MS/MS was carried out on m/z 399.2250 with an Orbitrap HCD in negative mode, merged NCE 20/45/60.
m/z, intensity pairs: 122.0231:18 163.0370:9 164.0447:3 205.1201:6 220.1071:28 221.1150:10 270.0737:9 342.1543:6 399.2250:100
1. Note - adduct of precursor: [M-H]-
2. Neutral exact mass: 400.2335
3. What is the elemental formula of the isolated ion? C19H27N8O2-
4. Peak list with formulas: 270.0737 C11H8N7O2-; 221.1150 C9H13N6O-; 220.1071 C9H12N6O-
5. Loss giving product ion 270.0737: C8H19N
6. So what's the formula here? C19H28N8O2
7. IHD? 10
8. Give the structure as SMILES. CCCCNc1nc(N)c2[nH]c(=O)n(Cc3ccc(OCCN(C)C)nc3)c2n1
